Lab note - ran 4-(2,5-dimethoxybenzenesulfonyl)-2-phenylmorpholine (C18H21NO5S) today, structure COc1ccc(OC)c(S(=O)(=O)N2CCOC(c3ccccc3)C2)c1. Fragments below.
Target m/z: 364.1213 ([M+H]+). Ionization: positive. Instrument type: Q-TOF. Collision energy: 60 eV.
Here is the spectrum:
strong (>30%): 77.039 91.055 92.026 115.055 117.058 130.066 132.081
medium (5-30%): 105.070
Ion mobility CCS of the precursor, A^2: 182.2
